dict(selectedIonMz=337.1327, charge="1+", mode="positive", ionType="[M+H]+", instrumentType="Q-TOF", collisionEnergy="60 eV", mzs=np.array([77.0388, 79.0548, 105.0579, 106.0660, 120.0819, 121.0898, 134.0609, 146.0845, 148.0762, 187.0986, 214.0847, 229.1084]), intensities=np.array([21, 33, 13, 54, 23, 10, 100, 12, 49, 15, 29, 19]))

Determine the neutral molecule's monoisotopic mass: 336.1256. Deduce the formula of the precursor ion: C15H21N4O3S+. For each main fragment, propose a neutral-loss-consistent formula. 229.1084 C12H13N4O+; 187.0986 C10H11N4+; 148.0762 C9H10NO+; 134.0609 C8H8NO+; 120.0819 C8H10N+; 106.0660 C7H8N+; 79.0548 C6H7+; 77.0388 C6H5+. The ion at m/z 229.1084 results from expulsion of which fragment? C3H8O2S. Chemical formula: C15H20N4O3S. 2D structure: CN(C)c1ccc(C(=O)Nc2ccn(CCS(C)(=O)=O)n2)cc1.
